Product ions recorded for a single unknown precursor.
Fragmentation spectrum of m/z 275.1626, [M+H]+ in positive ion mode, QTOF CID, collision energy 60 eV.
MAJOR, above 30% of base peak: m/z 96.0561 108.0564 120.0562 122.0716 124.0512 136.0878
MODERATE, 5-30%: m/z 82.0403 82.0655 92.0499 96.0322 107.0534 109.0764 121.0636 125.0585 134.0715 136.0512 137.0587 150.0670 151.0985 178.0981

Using [M+H]+, the arithmetic 275.1626 - 1.0073 gives 274.1553 Da for M.
Mass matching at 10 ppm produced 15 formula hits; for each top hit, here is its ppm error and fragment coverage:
C10H19FN6O2 -0.1 ppm, 82%
C11H23N4O2P -2.0 ppm, 82%
C13H18N6O +4.1 ppm, 96%
C10H22N6OS -8.2 ppm, 85%
Top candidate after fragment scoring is C13H18N6O at +4.1 ppm with RDBE 8.
Here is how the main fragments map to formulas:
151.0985 C7H11N4+, loss of C6H8N2O
136.0878 C7H10N3+, loss of C6H9N3O
124.0512 C5H6N3O+, loss of C8H13N3
122.0716 C6H8N3+, loss of C7H11N3O
120.0562 C6H6N3+, loss of C7H13N3O
109.0764 C6H9N2+, loss of C7H10N4O
108.0564 C5H6N3+, loss of C8H13N3O
96.0561 C4H6N3+, loss of C9H13N3O
82.0655 C5H8N+, loss of C8H11N5O
Substructures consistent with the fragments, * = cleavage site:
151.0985 *N1CCC(c2nnc[nH]2)CC1
136.0878 *CCC(CC*)c1nnc[nH]1
82.0655 *C1CCN(*)CC1
What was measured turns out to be CCOc1cc(N2CCC(c3nnc[nH]3)CC2)ncn1, i.e. C13H18N6O.
